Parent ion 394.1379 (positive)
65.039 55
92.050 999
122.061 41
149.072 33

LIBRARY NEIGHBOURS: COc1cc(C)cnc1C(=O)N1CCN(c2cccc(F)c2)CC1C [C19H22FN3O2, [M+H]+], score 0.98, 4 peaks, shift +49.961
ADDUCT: [M+H]+
CANDIDATE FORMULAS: C13H26ClF2N3O4S (+1.4 ppm), C19H18F3N3O3 (+1.5 ppm), C27H17F2N (-5.8 ppm), C11H20FN9O4S (-9.4 ppm); 139 CHNOPSFCl formulas within 10 ppm
FORMULA: C19H18F3N3O3
SMILES: c1(OC)cc(C)cnc1C(=O)N1CCNC(=O)C1c1ccc(C(F)(F)F)cc1
INSTRUMENT: Bruker timsTOF Pro 2
COLLISION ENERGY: 60 eV
CCS: 189.1
